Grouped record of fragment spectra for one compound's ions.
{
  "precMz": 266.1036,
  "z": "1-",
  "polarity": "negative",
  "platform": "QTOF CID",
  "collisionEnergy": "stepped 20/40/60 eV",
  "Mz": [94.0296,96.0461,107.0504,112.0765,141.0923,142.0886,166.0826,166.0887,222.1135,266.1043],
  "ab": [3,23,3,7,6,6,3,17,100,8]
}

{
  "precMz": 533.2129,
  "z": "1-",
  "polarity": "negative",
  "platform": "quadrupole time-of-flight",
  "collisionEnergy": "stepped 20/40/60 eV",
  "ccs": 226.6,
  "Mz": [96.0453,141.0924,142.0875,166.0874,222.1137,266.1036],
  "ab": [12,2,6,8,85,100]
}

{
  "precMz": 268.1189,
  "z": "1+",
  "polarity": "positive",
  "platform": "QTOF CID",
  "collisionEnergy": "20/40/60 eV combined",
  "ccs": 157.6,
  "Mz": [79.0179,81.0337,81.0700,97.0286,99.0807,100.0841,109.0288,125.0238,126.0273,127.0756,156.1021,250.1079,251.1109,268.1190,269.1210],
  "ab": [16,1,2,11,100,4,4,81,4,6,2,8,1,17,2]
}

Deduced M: 267.1109 from 266.1036 as [M-H]-; 267.1101 from 533.2129 as [2M-H]-; 267.1116 from 268.1189 as [M+H]+.
Give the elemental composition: C13H17NO5. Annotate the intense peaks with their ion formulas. from the [M+H]+ precursor, 250.1079 C13H16NO4+; 125.0238 C6H5O3+; 99.0807 C6H11O+; 97.0286 C5H5O2+; 79.0179 C5H3O+. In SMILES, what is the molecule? CC1(C(=O)NCc2ccc(C(=O)O)o2)CCCOC1. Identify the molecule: 5-{[(3-methyloxan-3-yl)formamido]methyl}furan-2-carboxylic acid.
